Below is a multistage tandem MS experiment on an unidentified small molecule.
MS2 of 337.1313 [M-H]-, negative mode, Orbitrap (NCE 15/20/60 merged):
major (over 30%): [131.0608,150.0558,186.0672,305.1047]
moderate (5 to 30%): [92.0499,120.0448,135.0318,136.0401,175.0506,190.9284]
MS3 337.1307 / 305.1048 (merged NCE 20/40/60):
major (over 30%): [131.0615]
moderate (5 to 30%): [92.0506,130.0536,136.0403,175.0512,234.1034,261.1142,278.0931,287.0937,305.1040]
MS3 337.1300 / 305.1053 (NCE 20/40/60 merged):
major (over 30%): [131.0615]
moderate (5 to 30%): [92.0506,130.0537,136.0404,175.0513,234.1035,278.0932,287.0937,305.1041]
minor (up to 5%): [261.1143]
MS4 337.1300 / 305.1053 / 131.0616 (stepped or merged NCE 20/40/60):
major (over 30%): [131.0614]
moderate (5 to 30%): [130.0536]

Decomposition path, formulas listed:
C18H17N4O3-, minus CH4O gives C17H13N4O2-, minus C9H6N2O2 gives C8H7N2-
formula	C18H18N4O3
smiles	COC(=O)c1ccccc1NC(=O)CNCn1cnc2ccccc21
